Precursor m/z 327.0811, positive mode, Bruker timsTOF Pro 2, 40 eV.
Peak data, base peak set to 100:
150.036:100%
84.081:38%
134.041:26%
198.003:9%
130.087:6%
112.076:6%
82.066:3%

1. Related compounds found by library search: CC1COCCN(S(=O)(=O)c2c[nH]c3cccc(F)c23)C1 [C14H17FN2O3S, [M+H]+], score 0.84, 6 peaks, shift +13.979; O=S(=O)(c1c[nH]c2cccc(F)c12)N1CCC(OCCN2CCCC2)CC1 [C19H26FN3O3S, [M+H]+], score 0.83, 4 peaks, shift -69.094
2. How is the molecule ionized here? [M+H]+
3. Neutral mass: 326.0737
4. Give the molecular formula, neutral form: C14H15FN2O4S
5. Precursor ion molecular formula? C14H16FN2O4S+
6. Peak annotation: 198.003 C8H5FNO2S+; 134.041 C8H5FN+; 130.087 C6H12NO2+; 112.076 C6H10NO+; 84.081 C5H10N+
7. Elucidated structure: CC1(C(=O)O)CCN(S(=O)(=O)c2c[nH]c3cccc(F)c23)C1
